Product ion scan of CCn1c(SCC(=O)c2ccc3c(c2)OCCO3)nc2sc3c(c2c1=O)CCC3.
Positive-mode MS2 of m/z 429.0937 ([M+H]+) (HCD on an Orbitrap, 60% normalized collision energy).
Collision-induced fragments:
(121.065, 6); (123.044, 4); (136.022, 5); (136.052, 8); (149.060, 60); (163.039, 14); (164.017, 7); (178.032, 42); (178.063, 10); (182.027, 6); (183.035, 5); (191.027, 94); (196.043, 29); (206.027, 10); (207.989, 16); (219.059, 100).
